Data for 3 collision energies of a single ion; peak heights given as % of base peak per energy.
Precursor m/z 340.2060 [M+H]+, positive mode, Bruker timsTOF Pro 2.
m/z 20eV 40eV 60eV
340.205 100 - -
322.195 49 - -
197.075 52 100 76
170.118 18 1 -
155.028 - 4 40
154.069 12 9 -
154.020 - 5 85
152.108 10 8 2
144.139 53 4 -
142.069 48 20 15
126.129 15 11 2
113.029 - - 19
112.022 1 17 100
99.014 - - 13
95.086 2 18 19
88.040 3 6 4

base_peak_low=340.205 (C17H30N3O2S+); base_peak_high=112.022 (C5H6NS+)
1. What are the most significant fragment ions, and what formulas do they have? 322.195 C17H28N3OS+; 197.075 C9H13N2OS+; 170.118 C9H16NO2+; 155.028 C6H7N2OS+; 154.069 C8H12NS+; 154.020 C6H6N2OS+; 152.108 C9H14NO+; 144.139 C8H18NO+
2. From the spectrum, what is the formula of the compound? C17H29N3O2S
3. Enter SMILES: CC(C)Cc1ncc(CNC(=O)N(C)CC2CCCCC2O)s1
4. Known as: 1-[(2-hydroxycyclohexyl)methyl]-1-methyl-3-{[2-(2-methylpropyl)-1,3-thiazol-5-yl]methyl}urea
